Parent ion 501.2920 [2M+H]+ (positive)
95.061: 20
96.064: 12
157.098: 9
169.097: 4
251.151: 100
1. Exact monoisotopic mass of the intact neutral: 250.1430
2. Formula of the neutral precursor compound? C12H18N4O2
3. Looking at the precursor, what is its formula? C24H37N8O4+
4. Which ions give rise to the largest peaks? 251.151 C12H19N4O2+; 157.098 C7H13N2O2+; 95.061 C5H7N2+
5. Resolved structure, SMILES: Cc1n[nH]cc1CNC(=O)C1(C)CCCNC1=O
6. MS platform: Bruker timsTOF Pro 2
7. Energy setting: 20 eV
8. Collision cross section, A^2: 217.4
